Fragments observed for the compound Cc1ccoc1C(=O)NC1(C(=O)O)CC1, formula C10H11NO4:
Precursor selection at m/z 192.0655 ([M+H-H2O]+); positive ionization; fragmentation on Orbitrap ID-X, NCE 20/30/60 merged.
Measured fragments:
Large (over 30%) | 164.0706 109.0281
Medium (5 to 30%) | 53.0383 178.0611 81.0332 93.0696 136.0756
Small (up to 5%) | 95.0488 91.0539 65.0382 122.0598
